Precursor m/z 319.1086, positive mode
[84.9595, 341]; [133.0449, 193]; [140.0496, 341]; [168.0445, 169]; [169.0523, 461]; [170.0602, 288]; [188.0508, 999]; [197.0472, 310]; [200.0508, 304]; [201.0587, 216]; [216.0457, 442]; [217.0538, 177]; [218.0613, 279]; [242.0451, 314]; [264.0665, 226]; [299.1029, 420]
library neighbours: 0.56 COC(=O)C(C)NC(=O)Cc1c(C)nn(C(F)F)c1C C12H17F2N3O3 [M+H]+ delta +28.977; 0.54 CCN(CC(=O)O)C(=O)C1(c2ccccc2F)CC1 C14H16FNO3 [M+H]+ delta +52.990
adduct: [M+H]+
neutral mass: 318.1016
candidate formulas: C12H20ClN4O2P (+0.3 ppm), C16H15FN2O4 (-0.8 ppm), C16H21ClF2S (-2.3 ppm), C10H21Cl2FN4O2 (-3.9 ppm), C10H19N6O2PS (-4.6 ppm); 34 CHNOPSFCl formulas within 5 ppm
formula: C16H15FN2O4
fragments: 299.1029 C16H15N2O4+, 216.0457 C12H7FNO2+, 188.0508 C11H7FNO+
neutral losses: FH (hydrogen fluoride) to 299.1029
class: Quinoline carboxylic acids
groups: carboxylic acid; primary amine; benzene ring; pyridine; aryl fluoride
smiles: CC1COc2c(C3(N)CC3)c(F)cc3c(=O)c(C(=O)O)cn1c23
name: Pazufloxacin
instrument: Orbitrap ID-X
collision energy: NCE 60
